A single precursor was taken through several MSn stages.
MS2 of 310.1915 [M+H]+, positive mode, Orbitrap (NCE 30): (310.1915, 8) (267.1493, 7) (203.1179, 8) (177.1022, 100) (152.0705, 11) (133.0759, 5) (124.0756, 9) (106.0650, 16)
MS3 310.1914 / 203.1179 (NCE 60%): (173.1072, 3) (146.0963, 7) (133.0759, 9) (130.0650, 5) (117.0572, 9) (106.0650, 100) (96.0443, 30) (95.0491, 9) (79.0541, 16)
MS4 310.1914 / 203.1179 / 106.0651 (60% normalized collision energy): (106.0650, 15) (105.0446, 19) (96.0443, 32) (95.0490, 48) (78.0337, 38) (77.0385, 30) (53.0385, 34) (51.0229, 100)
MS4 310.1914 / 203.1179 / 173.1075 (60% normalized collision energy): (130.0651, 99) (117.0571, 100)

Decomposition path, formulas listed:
C19H24N3O+, minus C7H9N gives C12H15N2O+, minus C5H7NO gives C7H8N+
C19H24N3O+, minus C7H9N gives C12H15N2O+, minus CH2O gives C11H13N2+
Formula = C19H23N3O
Smiles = CCc1cccnc1C(=O)N1CCN(c2cccc(C)c2)CC1
